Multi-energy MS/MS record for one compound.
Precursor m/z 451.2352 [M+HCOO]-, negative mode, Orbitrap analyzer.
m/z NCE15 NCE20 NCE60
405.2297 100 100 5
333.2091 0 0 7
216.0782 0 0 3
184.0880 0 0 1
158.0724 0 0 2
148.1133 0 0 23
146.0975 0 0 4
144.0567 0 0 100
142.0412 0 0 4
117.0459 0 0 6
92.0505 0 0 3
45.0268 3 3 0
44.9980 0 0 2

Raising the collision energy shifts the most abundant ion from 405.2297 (C24H29N4O2-) to 144.0567 (C8H6N3-).
Question: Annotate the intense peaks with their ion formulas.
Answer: 405.2297 C24H29N4O2-, 148.1133 C10H14N-, 144.0567 C8H6N3-
Question: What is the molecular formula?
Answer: C24H30N4O2
Question: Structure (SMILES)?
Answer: C(CC)CN(CCCNc1nc(C(=O)OCC)nc2ccccc12)c1ccccc1
